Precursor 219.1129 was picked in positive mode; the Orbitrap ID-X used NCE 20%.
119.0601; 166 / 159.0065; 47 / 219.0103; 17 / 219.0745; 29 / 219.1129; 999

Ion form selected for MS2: [M+H]+
Molecule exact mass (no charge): 218.1055
Assigned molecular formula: C12H14N2O2
Structural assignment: C(C)(C)C(C(=O)O)n1cnc2ccccc21
